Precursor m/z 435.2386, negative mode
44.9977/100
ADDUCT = [M+HCOO]-
NEUTRAL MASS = 390.2406
FORMULA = C23H34O5
FRAGMENTS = 44.9977 CHO2-
RDBE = 7
NP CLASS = Terpenoids > Steroids > Cardenolides
GROUPS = lactone; alcohol; steroid-type tetracycle
SMILES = CC12CCC(O)CC1(O)CCC1C2CCC2(C)C(C3=CC(=O)OC3)CCC12O
NAME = Periplogenin
MAIN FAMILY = Apocynaceae
INSTRUMENT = Orbitrap ID-X
COLLISION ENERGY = 60% (normalized)
